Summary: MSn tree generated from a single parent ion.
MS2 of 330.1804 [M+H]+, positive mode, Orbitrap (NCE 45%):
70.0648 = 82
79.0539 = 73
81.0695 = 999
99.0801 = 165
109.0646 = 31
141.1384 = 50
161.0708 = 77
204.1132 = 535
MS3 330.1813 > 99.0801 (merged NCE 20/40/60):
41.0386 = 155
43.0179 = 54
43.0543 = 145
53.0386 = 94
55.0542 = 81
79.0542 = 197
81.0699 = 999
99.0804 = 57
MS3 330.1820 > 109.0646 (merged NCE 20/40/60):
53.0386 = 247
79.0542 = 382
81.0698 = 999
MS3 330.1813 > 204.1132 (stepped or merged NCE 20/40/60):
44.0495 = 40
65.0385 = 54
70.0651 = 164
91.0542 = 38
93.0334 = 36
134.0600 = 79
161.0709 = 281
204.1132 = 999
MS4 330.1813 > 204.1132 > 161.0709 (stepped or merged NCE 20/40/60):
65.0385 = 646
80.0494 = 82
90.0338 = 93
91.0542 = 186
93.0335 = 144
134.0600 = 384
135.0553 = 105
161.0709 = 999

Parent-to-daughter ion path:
C18H24N3O3+ -(C12H13N3O2)-> C6H11O+
C18H24N3O3+ -(C11H15N3O2)-> C7H9O+
C18H24N3O3+ -(C7H10O2)-> C11H14N3O+ -(C2H5N)-> C9H9N2O+
formula: C18H23N3O3
smiles: CC1(C)CCC(C(=O)N2CCN(c3nc4ccccc4o3)CC2)O1
